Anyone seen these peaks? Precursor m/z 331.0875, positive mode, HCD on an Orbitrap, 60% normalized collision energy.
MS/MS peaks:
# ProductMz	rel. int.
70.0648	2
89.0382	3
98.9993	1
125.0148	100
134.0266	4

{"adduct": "[M+H]+", "neutral_mass": "330.0805", "candidate_formulas": "C14H19ClN2O3S (-0.8 ppm), C11H14N4O8 (-2.8 ppm), C17H12F2N2O3 (-4.2 ppm), C8H14F3N6O3P (-4.5 ppm); 41 CHNOPSFCl formulas within 5 ppm", "formula": "C14H19ClN2O3S", "diagnostic_ions": "125.0148 = chlorobenzyl", "smiles": "CN(Cc1ccc(Cl)cc1)C(=O)CC1(C)CCS(=O)(=O)N1"}
